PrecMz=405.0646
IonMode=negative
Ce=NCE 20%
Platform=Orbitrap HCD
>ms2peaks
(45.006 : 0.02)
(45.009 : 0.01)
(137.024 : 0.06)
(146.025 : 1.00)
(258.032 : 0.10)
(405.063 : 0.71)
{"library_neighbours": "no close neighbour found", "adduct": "[M-H]-", "formula": "C22H15ClN2O4", "precursor_ion": "C22H14ClN2O4-", "class": "Anilides", "groups": "amide, imide, phenol, benzene ring, aryl chloride", "smiles": "O=C(Nc1ccc(Cl)cc1CN1C(=O)c2ccccc2C1=O)c1ccccc1O", "name": "CPPHA"}
